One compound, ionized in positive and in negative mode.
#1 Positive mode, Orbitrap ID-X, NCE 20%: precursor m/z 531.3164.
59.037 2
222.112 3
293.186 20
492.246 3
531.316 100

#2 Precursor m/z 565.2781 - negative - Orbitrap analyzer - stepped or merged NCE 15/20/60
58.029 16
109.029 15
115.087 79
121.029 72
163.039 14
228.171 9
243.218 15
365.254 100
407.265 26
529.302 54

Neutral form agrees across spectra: 530.3091 from 531.3164 as [M+H]+; 530.3087 from 565.2781 as [M+Cl]-.
- Which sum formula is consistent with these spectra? C28H42N4O6
- Note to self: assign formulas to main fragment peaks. from the [M+H]+ precursor, 293.186 C16H25N2O3+
- Structure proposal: NCCCN(CCCCNCCCNC(=O)CCc1ccc(O)c(O)c1)C(=O)CCc1ccc(O)c(O)c1
- Putative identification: Kukoamine B
